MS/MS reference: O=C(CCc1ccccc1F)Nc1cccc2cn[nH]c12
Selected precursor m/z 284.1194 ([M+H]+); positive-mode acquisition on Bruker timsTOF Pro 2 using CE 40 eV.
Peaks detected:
- 30-100%: 134.072
- 5-30%: 107.061 / 123.061 / 117.045 / 109.045 / 103.054 / 80.050 / 135.055
CCS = 170.8
